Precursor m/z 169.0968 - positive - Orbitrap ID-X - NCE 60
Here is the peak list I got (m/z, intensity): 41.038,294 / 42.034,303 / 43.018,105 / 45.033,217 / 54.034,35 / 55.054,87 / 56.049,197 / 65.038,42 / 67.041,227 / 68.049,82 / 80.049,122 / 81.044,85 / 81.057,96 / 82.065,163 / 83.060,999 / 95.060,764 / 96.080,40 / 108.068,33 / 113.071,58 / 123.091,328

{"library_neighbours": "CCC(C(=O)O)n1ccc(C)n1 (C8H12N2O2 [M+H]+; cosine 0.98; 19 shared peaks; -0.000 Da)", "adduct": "[M+H]+", "candidate_formulas": "C8H12N2O2 (-2.1 ppm)", "formula": "C8H12N2O2", "groups": "carboxylic acid, pyrazole", "smiles": "CCC(C(=O)O)n1nccc1C"}
